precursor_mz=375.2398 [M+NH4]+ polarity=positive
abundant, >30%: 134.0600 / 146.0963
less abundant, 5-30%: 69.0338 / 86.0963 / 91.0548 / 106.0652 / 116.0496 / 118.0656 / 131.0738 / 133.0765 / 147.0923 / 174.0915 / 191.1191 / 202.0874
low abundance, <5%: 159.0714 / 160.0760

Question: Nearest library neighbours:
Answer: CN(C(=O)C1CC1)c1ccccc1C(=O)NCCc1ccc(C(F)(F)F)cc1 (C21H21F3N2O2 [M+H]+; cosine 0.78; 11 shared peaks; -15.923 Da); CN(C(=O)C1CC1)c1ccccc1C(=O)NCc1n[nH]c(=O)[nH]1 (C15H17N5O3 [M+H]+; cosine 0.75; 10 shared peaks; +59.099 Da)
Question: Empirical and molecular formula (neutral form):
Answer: C20H27N3O3
Question: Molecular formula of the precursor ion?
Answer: C20H31N4O3+
Question: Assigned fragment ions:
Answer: 191.1191 C11H15N2O+; 174.0915 C11H12NO+; 146.0963 C10H12N+; 134.0600 C8H8NO+; 133.0765 C8H9N2+; 106.0652 C7H8N+; 86.0963 C5H12N+; 69.0338 C4H5O+
Question: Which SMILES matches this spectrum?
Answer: C1CN(C(=O)c2ccccc2N(C)C(=O)C2CC2)CCC1CNC(C)=O
Question: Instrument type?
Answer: Bruker timsTOF Pro 2
Question: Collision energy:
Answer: 60 eV
Question: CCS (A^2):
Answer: 188.8
